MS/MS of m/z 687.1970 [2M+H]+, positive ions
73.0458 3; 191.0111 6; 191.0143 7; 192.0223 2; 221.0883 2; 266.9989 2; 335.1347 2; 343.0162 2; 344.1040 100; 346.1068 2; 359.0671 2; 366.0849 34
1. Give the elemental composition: C15H13F4N3O2
2. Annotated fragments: 191.0111 C8H3F4O+
3. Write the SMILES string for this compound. Cc1noc(C2CCN(C(=O)c3cccc(C(F)(F)F)c3F)C2)n1
4. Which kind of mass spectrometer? Bruker timsTOF Pro 2
5. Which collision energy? 40 eV
6. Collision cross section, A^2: 242.1
